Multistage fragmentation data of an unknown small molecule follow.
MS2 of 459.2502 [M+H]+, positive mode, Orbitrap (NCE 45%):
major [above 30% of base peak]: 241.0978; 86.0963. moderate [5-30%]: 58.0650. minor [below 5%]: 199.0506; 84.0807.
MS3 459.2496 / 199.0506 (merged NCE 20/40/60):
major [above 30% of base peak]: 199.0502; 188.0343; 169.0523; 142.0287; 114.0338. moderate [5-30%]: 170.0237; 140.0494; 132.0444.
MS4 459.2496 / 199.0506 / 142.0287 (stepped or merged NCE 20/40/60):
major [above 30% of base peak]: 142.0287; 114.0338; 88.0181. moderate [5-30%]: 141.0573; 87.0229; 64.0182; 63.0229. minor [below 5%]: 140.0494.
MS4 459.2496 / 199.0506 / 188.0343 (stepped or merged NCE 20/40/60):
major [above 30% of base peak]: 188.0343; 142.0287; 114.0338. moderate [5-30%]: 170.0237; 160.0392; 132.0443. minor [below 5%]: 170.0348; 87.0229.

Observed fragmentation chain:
C26H31N6O2+, minus C15H24N4 gives C11H7N2O2+, minus C2H3NO gives C9H4NO+
FORMULA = C26H30N6O2
SMILES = CC1CCNC(=O)c2cc3ccc(C(=O)Nc4nc5ccccc5n4CCCN(C)C)cc3n21
